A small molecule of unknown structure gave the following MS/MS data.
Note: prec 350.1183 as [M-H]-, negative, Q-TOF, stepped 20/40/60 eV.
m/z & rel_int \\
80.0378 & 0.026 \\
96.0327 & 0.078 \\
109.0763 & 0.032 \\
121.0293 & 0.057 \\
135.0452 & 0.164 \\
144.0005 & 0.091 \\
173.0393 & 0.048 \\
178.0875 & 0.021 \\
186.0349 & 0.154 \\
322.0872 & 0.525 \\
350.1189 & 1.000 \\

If [M-H]- is correct, the neutral compound is 350.1183 + 1.0073 = 351.1256 Da.
Formula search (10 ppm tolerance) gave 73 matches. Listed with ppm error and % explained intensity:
C16H21N3O4S +0.9 ppm, 97%
C13H22FN3O5S -2.4 ppm, 97%
C11H22ClN7O2S +3.3 ppm, 97%
Coverage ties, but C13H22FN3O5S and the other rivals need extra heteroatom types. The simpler C16H21N3O4S is right (+0.9 ppm; RDBE 8).
Formulas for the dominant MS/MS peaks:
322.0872 C14H16N3O4S-, loss of ethylene (C2H4)
173.0393 C6H9N2O2S-, loss of C10H11NO2
144.0005 C4H4N2O2S-, loss of C12H16NO2
135.0452 C8H7O2-, loss of C8H13N3O2S
121.0293 C7H5O2-, loss of C9H15N3O2S
109.0763 C6H9N2-, loss of C10H11NO4S
Substructures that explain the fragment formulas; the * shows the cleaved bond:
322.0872 *n1cc(S(=O)(=O)N2CCOC(c3cccc(O)c3)C2)nc1C
173.0393 *S(=O)(=O)c1cn(CC)c(C)n1
144.0005 *n1cc(S(*)(=O)=O)nc1C
121.0293 *OC(*)c1cccc(O)c1
Result: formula C16H21N3O4S, SMILES CCn1cc(S(=O)(=O)N2CCOC(c3cccc(O)c3)C2)nc1C
